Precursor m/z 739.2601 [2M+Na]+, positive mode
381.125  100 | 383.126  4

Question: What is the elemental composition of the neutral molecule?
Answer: C19H22N2O3S
Question: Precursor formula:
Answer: C38H44N4NaO6S2+
Question: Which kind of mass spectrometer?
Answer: Bruker timsTOF Pro 2
Question: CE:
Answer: stepped 20/40/60 eV
Question: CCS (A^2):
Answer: 267.3
